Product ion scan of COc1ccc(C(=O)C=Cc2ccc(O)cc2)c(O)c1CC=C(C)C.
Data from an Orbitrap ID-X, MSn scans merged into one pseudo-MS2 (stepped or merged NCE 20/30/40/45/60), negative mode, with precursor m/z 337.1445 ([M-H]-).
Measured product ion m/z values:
65.040:4[C5H5-] 91.055:3[C7H7-] 93.035:15[C6H5O-] 117.035:4[C8H5O-] 119.050:100[C8H7O-] 337.145:19[C21H21O4-]
